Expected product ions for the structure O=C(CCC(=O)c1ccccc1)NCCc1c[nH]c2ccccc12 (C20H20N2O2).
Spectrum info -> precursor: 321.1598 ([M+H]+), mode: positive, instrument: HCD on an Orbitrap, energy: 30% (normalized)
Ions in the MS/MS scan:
105.033 : 4 C7H5O+
133.064 : 9 C9H9O+
144.081 : 36 C10H10N+
160.039 : 3
161.060 : 100 C10H9O2+
293.129 : 7
321.160 : 11 C20H21N2O2+
